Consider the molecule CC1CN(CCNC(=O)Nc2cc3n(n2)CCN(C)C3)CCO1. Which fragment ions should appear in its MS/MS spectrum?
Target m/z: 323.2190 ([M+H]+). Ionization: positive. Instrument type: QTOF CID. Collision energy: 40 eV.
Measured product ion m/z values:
pic 122.035 / 16 [C5H4N3O+],
pic 128.107 / 14 [C7H14NO+],
pic 136.051 / 8 [C6H6N3O+],
pic 145.134 / 2 [C7H17N2O+],
pic 153.114 / 2 [C7H13N4+],
pic 171.113 / 2 [C8H15N2O2+],
pic 179.093 / 100 [C8H11N4O+],
pic 222.136 / 25 [C10H16N5O+]
CCS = 182.0
